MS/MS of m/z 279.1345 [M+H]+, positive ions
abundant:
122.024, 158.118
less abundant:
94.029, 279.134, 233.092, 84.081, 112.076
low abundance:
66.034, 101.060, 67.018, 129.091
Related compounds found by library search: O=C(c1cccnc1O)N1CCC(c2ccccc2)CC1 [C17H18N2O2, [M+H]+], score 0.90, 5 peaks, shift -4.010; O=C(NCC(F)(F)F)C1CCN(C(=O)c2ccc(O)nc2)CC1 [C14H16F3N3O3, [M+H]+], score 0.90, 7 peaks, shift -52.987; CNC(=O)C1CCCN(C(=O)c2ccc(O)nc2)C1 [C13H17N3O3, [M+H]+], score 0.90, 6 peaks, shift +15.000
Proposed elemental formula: C14H18N2O4
How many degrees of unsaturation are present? 7
Detected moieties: ester; amide; pyridine; piperidine
Molecule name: ethyl 1-(2-hydroxypyridine-3-carbonyl)piperidine-3-carboxylate
Structural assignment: CCOC(=O)C1CCCN(C(=O)c2cccnc2O)C1
Instrument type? Bruker timsTOF Pro 2
Energy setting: stepped 20/40/60 eV
CCS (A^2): 161.1
